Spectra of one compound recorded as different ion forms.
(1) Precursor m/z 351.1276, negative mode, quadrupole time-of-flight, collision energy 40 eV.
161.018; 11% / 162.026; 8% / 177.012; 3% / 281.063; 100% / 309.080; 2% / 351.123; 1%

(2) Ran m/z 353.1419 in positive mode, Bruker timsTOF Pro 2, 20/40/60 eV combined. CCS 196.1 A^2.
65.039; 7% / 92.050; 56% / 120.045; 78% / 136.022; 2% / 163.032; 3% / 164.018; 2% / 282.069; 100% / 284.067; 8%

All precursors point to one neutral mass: 352.1349 from 351.1276 as [M-H]-; 352.1346 from 353.1419 as [M+H]+.
Top-ranked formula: C19H20N4OS
MS2 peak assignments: from the [M+H]+ precursor, 282.069 C15H12N3OS+; 163.032 C8H7N2S+; 120.045 C7H6NO+; 92.050 C6H6N+; 65.039 C5H5+
Structural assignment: CN(Cc1ccc2nc(NC(=O)c3ccncc3C)sc2c1)C1CC1
